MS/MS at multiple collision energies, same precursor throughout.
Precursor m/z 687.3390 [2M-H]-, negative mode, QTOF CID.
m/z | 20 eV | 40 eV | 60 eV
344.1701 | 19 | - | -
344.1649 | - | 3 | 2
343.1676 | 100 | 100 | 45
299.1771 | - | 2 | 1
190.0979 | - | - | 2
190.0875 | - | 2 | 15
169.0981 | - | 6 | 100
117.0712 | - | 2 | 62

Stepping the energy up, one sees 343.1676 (C19H23N2O4-) lose its lead to 169.0981 (C8H13N2O2-).
1. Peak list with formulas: 343.1676 C19H23N2O4-, 190.0875 C11H12NO2-, 169.0981 C8H13N2O2-, 117.0712 C9H9-
2. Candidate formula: C19H24N2O4
3. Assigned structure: O=C(O)C1CN(C(=O)CN2CCCCCC2=O)CC1c1ccccc1
4. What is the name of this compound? rac-(3R,4R)-1-[2-(2-oxoazepan-1-yl)acetyl]-4-phenylpyrrolidine-3-carboxylic acid
